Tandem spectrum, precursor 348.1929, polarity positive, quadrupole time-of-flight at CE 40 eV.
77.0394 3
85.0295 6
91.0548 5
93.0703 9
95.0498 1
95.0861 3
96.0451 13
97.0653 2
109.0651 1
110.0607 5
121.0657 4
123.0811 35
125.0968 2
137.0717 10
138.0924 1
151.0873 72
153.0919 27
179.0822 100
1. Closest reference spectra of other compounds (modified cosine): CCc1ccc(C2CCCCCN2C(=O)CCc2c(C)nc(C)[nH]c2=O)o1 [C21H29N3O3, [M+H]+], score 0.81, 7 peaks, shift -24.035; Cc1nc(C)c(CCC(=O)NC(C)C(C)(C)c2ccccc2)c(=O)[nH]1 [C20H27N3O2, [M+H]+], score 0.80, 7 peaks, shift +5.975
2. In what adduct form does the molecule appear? [M+H]+
3. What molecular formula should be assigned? C18H25N3O4
4. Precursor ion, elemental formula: C18H26N3O4+
5. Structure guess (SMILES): CCc1ccc(C(COC)NC(=O)CCc2c(C)nc(C)[nH]c2=O)o1
6. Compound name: 3-(2,4-dimethyl-6-oxo-1,6-dihydropyrimidin-5-yl)-N-[1-(5-ethylfuran-2-yl)-2-methoxyethyl]propanamide
